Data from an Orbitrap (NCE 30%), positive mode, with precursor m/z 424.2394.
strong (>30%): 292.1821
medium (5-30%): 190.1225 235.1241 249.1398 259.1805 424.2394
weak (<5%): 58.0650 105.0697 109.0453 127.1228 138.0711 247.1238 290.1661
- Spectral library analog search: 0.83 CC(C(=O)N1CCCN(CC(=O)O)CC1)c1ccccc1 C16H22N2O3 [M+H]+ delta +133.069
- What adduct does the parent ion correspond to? [M+H]+
- Calculate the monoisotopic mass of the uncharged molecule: 423.2322
- Molecular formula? C25H30FN3O2
- Translate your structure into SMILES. Cc1cccc(CC(=O)N2CCCN(C3CCN(Cc4ccc(F)cc4)C3=O)CC2)c1
- What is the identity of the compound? 1-[(4-FLUOROPHENYL)METHYL]-3-{4-[2-(3-METHYLPHENYL)ACETYL]-1,4-DIAZEPAN-1-YL}PYRROLIDIN-2-ONE
